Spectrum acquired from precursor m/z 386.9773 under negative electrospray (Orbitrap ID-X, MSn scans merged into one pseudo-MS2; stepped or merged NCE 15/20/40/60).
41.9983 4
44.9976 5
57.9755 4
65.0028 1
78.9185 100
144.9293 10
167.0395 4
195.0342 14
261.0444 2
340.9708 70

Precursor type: [M+HCOO]-. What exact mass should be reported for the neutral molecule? 341.9786. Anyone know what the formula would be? C11H11BrN4O2S. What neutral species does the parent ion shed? CH2O2 (formic acid from the adduct) to 340.9708. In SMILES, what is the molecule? Cc1nnc(N2CC(NC(=O)c3ccc(Br)o3)C2)s1.
